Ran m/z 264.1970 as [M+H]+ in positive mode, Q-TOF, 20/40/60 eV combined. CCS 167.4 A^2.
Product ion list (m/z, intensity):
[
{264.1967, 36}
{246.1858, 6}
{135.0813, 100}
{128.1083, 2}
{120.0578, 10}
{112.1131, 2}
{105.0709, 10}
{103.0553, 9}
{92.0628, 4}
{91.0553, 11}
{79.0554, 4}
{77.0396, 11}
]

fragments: 135.0813 C9H11O+; 120.0578 C8H8O+; 105.0709 C8H9+; 91.0553 C7H7+; 77.0396 C6H5+
diagnostic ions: 91.0553 = benzyl/tropylium; 77.0396 = phenyl
formula: C16H25NO2
rdbe: 5
smiles: CCC1(O)CCN(Cc2ccc(C)c(OC)c2)CC1
name: 4-ethyl-1-[(3-methoxy-4-methylphenyl)methyl]piperidin-4-ol
